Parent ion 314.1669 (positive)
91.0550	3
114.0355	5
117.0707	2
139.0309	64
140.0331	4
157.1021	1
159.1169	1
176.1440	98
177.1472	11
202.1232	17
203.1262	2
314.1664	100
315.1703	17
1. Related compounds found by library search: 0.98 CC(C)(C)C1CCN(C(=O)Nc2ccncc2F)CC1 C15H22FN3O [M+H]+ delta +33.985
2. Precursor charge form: [M+H]+
3. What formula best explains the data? C18H20FN3O
4. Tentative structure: O=C(Nc1ccncc1F)N1CCC(Cc2ccccc2)CC1
5. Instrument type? Bruker timsTOF Pro 2
6. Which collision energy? 20 eV
7. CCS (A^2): 184.3
